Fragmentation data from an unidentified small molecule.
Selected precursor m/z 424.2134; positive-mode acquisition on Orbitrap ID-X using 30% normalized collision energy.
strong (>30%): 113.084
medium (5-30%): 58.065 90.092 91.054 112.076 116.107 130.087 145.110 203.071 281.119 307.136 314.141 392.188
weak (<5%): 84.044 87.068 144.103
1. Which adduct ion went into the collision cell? [M+H]+
2. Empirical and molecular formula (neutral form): C25H29NO5
3. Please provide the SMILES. c1ccccc1Cc1c(C)c2c(OC(C)C(=O)NCCCOC)cc(C)cc2oc1=O
